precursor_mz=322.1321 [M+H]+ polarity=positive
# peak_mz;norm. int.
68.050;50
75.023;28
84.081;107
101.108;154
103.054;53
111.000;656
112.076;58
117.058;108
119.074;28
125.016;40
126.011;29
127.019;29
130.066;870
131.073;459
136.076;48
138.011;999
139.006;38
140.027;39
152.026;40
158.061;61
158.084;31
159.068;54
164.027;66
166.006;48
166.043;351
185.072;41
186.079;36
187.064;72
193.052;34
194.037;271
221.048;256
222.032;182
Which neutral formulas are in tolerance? C16H20ClN3O2 (+1.3 ppm), C9H22F2N3O5P (-5.3 ppm), C13H24ClN3O2S (-9.2 ppm); 46 CHNOPSFCl formulas within 10 ppm
Molecular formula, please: C16H20ClN3O2
Major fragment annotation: 222.032 C11H9ClNO2+; 221.048 C11H10ClN2O+; 194.037 C10H9ClNO+; 166.043 C9H9ClN+; 138.011 C7H5ClN+; 131.073 C9H9N+; 130.066 C9H8N+; 111.000 C6H4Cl+
Neutral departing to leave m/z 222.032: C5H12N2
Which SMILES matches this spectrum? CC1CN(C(=O)C2CCN(c3cccc(Cl)c3)C2=O)CCN1
Common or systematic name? 1-(3-chlorophenyl)-3-(3-methylpiperazine-1-carbonyl)pyrrolidin-2-one
Which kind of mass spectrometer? Bruker timsTOF Pro 2
Collision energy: 60 eV
Collision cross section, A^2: 177.8
